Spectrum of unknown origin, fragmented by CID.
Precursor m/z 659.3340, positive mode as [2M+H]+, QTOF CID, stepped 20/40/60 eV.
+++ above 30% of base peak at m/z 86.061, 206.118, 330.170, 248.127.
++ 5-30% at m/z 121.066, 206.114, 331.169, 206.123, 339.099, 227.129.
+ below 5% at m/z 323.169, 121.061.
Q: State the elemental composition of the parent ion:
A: C38H47N2O8+
Q: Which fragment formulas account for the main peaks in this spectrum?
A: 330.170 C19H24NO4+; 206.118 C12H16NO2+; 86.061 C4H8NO+
Q: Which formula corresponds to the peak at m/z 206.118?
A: C12H16NO2+
Q: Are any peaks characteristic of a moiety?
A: 121.066 = methoxybenzyl
Q: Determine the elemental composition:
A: C19H23NO4
Q: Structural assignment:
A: COc1ccc(CCC(=O)N2CCOCC2c2ccc(C)o2)cc1
